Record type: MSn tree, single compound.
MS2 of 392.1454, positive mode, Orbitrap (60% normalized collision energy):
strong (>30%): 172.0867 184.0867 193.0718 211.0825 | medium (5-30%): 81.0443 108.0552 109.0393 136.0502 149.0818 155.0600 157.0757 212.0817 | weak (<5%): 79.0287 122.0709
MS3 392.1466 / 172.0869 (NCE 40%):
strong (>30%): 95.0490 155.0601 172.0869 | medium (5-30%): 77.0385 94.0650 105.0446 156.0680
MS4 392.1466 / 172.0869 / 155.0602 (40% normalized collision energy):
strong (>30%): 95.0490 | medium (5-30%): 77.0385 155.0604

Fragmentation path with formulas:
C19H18N7O3+, minus C9H8N4O3 gives C10H10N3+, minus H3N gives C10H7N2+
1. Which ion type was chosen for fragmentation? [M+H]+
2. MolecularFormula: C19H17N7O3
3. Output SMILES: O=C(Cn1cnc2c1c(=O)n(C)c(=O)n2C)Nc1ccc(-c2ccccc2)nn1
